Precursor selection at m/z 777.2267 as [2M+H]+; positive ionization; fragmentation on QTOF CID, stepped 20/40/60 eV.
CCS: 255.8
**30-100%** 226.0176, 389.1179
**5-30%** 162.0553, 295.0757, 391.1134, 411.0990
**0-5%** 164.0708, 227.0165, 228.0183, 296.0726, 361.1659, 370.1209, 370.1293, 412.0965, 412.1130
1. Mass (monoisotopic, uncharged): 388.1093
2. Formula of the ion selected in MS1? C38H41N4O10S2+
3. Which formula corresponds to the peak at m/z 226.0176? C9H8NO4S+
4. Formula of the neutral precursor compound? C19H20N2O5S
5. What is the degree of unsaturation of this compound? 11
6. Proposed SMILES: c1(S(=O)(=O)N2CCC(Oc3ccccc3)C2)ccc2c(c1)C(=O)NCCO2
